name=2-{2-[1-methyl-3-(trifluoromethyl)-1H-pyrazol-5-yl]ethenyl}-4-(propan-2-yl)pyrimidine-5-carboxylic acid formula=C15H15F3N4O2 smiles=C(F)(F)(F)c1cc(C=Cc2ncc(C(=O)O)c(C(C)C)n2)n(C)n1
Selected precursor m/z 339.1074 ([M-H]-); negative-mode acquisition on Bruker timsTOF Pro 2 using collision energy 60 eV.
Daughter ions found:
68.994 6 CF3-
79.029 5 C4H3N2-
93.045 4
117.046 4 C7H5N2-
119.061 5 C7H7N2-
135.018 100 C4H2F3N2-
149.031 7 C5H4F3N2-
158.041 5
160.013 4
161.032 5 C6H4F3N2-
173.033 15 C7H4F3N2-
179.060 10
186.028 13
199.067 5
200.044 11
226.061 7
237.040 11 C10H4F3N4-
265.070 6 C12H8F3N4-
267.087 12 C12H10F3N4-
279.086 4 C13H10F3N4-
